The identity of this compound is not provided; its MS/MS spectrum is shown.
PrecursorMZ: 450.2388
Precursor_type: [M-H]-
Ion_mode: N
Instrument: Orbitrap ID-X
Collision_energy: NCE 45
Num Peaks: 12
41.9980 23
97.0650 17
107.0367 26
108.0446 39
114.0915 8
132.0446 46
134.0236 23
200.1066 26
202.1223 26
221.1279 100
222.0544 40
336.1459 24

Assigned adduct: [M-H]-. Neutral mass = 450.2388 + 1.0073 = 451.2461 Da.
5 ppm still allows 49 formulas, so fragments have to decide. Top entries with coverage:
C20H34N7O3P 0.0 ppm, 90%
C21H34ClN7O2 -0.4 ppm, 90%
C19H30FN9O3 +1.1 ppm, 90%
C26H33N3O4 -2.3 ppm, 100%
C22H29N9O2 +3.7 ppm, 94%
Final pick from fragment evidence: C26H33N3O4, at -2.3 ppm, RDBE 12.
Explaining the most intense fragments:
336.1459 C20H20N2O3-, loss of C6H12NO
221.1279 C12H17N2O2-, loss of C14H15NO2
202.1223 C13H16NO-, loss of C13H16N2O3
200.1066 C13H14NO-, loss of C13H18N2O3
132.0446 C8H6NO-, loss of C18H26N2O3
108.0446 C6H6NO-, loss of C20H26N2O3
107.0367 C6H5NO-, loss of C20H27N2O3
Which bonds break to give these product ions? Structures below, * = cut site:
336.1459 *Oc1cccc(NC(=O)C(C(C)CC)N2Cc3ccccc3C2=O)c1
221.1279 *Nc1cccc(OCCN2CCOCC2)c1
202.1223 *C(C(C)CC)N1Cc2ccccc2C1=O
200.1066 *C(C(C)CC)N1Cc2ccccc2C1=O
Formula C26H33N3O4 - structure CCC(C)C(C(=O)Nc1cccc(OCCN2CCOCC2)c1)N1Cc2ccccc2C1=O.
